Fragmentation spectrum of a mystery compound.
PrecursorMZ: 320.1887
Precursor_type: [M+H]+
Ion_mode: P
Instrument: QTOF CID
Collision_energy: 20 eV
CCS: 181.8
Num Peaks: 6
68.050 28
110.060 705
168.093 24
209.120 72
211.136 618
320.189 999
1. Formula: C16H22FN5O
2. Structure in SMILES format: CCc1ncnc(N2CCN(Cc3c(C)noc3C)CC2)c1F
